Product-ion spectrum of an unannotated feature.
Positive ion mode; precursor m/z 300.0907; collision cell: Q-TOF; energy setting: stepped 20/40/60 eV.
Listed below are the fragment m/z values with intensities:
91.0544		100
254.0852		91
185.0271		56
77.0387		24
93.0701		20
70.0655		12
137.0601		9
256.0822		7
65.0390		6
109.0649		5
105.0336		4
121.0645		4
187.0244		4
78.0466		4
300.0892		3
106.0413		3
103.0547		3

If [M+H]+ is correct, the neutral compound is 300.0907 - 1.0073 = 299.0834 Da.
Neutral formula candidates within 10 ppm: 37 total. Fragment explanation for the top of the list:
C11H11F2N5O3 +1.4 ppm, 99%
C13H17NO5S +2.3 ppm, 97%
C15H14N3O2P +3.5 ppm, 97%
C14H10FN5O2 +5.3 ppm, 100%
Fragment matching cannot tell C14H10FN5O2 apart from C13H17NO5S; the correct formula is C13H17NO5S (+2.3 ppm, RDBE 6).
Top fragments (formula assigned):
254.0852 C12H16NO3S+, loss of formic acid (or H2O + CO) (CH2O2)
185.0271 C8H9O3S+, loss of C5H9NO2
93.0701 C7H9+, loss of C6H9NO5S
91.0544 C7H7+, loss of C6H11NO5S
77.0387 C6H5+, loss of C7H13NO5S; phenyl
70.0655 C4H8N+, loss of C9H10O5S; pyrrolinium (proline/pyrrolidine immonium)
65.0390 C5H5+, loss of C8H13NO5S
The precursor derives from (2S)-1-(2-methoxy-5-methylbenzenesulfonyl)pyrrolidine-2-carboxylic acid (C13H17NO5S), SMILES COc1ccc(C)cc1S(=O)(=O)N1CCCC1C(=O)O.
